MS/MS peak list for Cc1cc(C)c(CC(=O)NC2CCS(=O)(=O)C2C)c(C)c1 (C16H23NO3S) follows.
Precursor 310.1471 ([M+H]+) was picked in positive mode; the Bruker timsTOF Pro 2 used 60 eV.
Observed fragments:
mz_values: [77.0390, 79.0544, 91.0545, 93.0703, 103.0547, 105.0703, 115.0549, 117.0704, 118.0779, 131.0864, 133.1017]
intensity_values: [8, 5, 18, 4, 5, 37, 9, 14, 14, 7, 100]
label: ["C6H5+", null, "C7H7+", null, "C8H7+", "C8H9+", "C9H7+", "C9H9+", "C9H10+", "C10H11+", "C10H13+"]
CCS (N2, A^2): 173.6
